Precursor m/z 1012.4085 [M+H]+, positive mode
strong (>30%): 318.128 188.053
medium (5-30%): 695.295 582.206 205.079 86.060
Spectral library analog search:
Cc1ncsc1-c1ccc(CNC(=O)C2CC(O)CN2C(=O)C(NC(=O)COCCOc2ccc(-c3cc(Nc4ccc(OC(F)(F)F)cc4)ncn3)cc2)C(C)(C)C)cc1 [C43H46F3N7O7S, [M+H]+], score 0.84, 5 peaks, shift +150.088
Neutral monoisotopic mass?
1011.4014
From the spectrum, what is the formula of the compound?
C50H62ClN11O6S2
Major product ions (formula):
205.079 C11H13N2S+, 188.053 C11H10NS+
Assigned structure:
Cc1nc(Nc2ncc(C(=O)Nc3c(C)cccc3Cl)s2)cc(N2CCN(C(=O)CCCCCCC(=O)NC(C(=O)N3CC(O)CC3C(=O)NCc3ccc(-c4scnc4C)cc3)C(C)(C)C)CC2)n1
Instrument:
Orbitrap ID-X
Collision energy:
NCE 30%
